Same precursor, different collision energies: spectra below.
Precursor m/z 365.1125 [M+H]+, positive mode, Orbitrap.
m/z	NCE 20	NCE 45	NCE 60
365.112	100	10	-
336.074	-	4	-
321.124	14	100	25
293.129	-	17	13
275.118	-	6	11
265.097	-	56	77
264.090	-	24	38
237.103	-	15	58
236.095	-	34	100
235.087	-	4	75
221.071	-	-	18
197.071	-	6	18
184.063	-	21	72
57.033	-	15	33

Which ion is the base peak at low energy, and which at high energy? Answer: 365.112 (C20H17N2O5+) and 236.095 (C15H12N2O+), respectively.
1. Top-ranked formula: C20H16N2O5
2. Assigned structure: CCC1(O)C(=O)OCc2c1cc1n(c2=O)Cc2cc3c(O)cccc3nc2-1
3. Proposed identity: 10-Hydroxycamptothecin
